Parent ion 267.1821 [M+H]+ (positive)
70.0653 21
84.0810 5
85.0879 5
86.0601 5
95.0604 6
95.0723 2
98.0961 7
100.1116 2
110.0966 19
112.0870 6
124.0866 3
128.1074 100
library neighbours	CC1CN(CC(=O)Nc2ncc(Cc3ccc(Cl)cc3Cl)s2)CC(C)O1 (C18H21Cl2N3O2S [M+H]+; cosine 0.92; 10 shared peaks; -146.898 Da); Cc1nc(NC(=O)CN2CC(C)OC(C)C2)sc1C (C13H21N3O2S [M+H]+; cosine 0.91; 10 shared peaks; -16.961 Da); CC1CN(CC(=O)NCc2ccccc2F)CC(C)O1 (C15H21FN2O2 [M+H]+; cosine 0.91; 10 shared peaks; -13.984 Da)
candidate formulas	C13H22N4O2 (+2.1 ppm), C11H27N2O3P (-4.2 ppm), C8H23ClN8 (+5.3 ppm); 6 CHNOPSFCl formulas within 10 ppm
formula	C13H22N4O2
smiles	Cc1n[nH]c(C)c1NC(=O)CN1CC(C)OC(C)C1
instrument	Bruker timsTOF Pro 2
collision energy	40 eV
ccs	167.1
